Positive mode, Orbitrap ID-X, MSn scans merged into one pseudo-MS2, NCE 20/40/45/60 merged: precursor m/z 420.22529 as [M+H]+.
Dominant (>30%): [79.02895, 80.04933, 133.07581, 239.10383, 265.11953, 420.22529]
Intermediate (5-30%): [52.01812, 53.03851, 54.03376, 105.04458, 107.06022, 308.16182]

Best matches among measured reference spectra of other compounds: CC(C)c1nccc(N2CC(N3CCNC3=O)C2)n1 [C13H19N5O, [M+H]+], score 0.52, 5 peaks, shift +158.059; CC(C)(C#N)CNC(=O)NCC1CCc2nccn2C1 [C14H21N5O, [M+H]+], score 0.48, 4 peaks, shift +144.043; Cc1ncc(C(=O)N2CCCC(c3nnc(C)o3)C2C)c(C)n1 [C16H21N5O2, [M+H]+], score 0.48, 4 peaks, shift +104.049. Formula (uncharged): C21H25N9O. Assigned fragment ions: 265.11953 C14H13N6+; 239.10383 C12H11N6+; 79.02895 C4H3N2+. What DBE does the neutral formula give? 14. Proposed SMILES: CC(C)c1noc(CN2CCCN(c3ccc4nnc(-c5cccnc5)n4n3)CC2)n1.
